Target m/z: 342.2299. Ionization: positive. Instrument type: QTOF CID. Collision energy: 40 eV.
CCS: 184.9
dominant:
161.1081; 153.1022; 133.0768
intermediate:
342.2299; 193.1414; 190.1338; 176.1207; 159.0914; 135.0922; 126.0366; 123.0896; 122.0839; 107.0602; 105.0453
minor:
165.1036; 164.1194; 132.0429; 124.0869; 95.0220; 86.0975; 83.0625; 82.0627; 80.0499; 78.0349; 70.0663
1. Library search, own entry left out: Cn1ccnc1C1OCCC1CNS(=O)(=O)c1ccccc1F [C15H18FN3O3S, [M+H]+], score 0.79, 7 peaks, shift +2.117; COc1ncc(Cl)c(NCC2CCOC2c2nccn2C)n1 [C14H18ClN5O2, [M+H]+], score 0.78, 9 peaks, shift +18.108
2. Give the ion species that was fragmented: [M+H]+
3. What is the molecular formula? C19H27N5O
4. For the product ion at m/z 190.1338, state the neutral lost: C8H12N2O
5. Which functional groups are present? secondary amine, pyridine, piperidine, imidazole
6. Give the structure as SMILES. Cn1ccnc1C1OCCC1CNC1CCN(c2ccncc2)CC1
